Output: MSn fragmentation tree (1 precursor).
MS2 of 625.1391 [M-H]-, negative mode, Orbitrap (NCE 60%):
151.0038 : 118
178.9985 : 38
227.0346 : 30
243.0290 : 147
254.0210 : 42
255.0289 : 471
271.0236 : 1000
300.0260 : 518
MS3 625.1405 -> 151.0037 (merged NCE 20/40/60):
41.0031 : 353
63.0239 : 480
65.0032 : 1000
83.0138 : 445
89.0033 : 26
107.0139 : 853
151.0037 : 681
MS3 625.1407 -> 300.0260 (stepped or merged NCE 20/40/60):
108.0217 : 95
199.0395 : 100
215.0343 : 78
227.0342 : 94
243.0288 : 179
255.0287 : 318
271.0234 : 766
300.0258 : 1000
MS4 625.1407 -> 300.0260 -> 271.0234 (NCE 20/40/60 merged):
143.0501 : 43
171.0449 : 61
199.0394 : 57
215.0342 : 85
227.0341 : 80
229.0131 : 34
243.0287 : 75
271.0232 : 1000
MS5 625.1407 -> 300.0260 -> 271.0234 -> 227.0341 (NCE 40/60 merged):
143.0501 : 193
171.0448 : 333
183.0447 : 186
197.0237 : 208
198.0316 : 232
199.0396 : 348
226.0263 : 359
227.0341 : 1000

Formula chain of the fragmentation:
C27H29O17- -(C12H21O10)-> C15H8O7- -(CHO)-> C14H7O6- -(CO2)-> C13H7O4-
Which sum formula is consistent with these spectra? C27H30O17
Which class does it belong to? Flavonoids / Flavonoid glycosides
Which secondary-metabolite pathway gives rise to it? Shikimates and Phenylpropanoids > Flavonoids
Annotated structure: O=c1c(OC2OC(CO)C(OC3OC(CO)C(O)C(O)C3O)C(O)C2O)c(-c2ccc(O)c(O)c2)oc2cc(O)cc(O)c12
Known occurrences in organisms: Prunus persica, Prunus dulcis, Prunus avium
